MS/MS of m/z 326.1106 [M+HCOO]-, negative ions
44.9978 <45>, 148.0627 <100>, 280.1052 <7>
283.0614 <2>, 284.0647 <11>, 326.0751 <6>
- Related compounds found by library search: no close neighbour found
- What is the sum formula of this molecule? C11H15N5O4
- Major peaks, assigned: 280.1052 C11H14N5O4-; 148.0627 C6H6N5-
- Which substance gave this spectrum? 2-Methyladenosine
- In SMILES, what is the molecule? Cc1nc(N)c2ncn(C3OC(CO)C(O)C3O)c2n1
- Instrument: Orbitrap ID-X
- Collision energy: NCE 20
